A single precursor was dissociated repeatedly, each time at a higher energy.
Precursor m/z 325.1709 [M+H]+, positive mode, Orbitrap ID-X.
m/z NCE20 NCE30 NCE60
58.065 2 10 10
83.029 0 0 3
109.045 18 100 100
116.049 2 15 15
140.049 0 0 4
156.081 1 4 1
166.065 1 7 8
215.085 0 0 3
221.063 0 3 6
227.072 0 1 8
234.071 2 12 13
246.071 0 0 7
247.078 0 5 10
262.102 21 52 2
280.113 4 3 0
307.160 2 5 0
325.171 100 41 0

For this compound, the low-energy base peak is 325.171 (C20H22FN2O+) and the high-energy base peak is 109.045 (C7H6F+).
1. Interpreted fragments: 262.102 C18H13FN+, 247.078 C17H10FN+, 234.071 C16H9FN+, 116.049 C8H6N+, 109.045 C7H6F+, 58.065 C3H8N+
2. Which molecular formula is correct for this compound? C20H21FN2O
3. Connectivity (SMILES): CN(C)CCCC1(c2ccc(F)cc2)OCc2cc(C#N)ccc21
4. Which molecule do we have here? Escitalopram
